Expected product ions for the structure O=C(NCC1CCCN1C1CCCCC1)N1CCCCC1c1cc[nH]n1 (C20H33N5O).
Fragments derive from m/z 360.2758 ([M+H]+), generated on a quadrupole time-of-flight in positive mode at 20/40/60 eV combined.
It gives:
INTENSE (above 30% of base peak): 127.0869 209.1652 360.2766
MODERATE (5-30%): 83.0862 84.0814 135.0920 152.1186
FAINT (below 5%): 81.0453 166.1593 178.0977
